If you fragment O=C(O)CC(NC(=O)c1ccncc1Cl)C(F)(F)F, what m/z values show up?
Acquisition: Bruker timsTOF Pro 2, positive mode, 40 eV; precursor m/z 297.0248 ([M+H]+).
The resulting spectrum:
```text
78.035; I=90
113.003; I=725
114.011; I=227 (C5H5ClN+)
140.998; I=248
157.017; I=26
209.011; I=39 (C9H6ClN2O2+)
237.004; I=1000 (C8H5ClF3N2O+)
297.025; I=20 (C10H9ClF3N2O3+)
```
